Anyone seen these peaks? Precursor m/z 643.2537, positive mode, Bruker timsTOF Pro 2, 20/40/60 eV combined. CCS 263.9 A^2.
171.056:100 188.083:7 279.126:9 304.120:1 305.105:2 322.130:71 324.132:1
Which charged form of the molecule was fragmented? [2M+H]+
Uncharged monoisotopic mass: 321.1226
Q: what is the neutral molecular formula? C17H15N5O2
Give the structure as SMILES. NC(=O)Nc1ccc(NC(=O)c2ccn(-c3ccccc3)n2)cc1
